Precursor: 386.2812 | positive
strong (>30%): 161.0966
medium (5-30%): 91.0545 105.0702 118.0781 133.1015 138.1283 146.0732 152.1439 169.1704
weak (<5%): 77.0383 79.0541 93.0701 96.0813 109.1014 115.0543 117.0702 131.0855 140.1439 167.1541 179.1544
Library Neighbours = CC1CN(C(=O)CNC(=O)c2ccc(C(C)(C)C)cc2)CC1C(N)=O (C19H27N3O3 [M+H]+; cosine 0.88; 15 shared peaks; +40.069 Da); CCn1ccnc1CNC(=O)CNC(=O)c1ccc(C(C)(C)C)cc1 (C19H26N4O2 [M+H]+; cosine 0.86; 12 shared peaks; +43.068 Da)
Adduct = [M+H]+
Formula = C23H35N3O2
Precursor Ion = C23H36N3O2+
Smiles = C1CN(C)CCC1C1CCN(C(=O)CNC(=O)c2ccc(C(C)(C)C)cc2)C1
Instrument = Bruker timsTOF Pro 2
Collision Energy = 60 eV
Ccs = 197.3
